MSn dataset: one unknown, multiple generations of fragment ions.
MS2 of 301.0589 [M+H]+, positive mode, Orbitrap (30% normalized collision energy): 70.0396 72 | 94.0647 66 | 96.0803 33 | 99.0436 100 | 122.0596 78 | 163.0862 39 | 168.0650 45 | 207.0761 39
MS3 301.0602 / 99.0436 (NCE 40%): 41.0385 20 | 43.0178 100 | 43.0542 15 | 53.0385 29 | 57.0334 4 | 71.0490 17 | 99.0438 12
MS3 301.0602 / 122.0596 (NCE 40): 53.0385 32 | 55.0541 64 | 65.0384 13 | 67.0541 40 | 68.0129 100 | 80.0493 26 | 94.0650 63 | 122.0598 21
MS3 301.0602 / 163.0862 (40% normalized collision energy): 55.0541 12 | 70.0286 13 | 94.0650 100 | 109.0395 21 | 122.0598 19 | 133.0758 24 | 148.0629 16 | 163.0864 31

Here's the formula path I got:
C10H13N4O5S+, minus C5H6N4O3S gives C5H7O2+
C10H13N4O5S+, minus C3H5N3O4S gives C7H8NO+
Question: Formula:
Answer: C10H12N4O5S
Question: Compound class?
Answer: Carboxylic acids and derivatives / Amino acids, peptides, and analogues
Question: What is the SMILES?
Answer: CC1(Cn2ccnn2)C(C(=O)O)N2C(=O)CC2S1(=O)=O
Question: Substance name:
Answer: Tazobactam
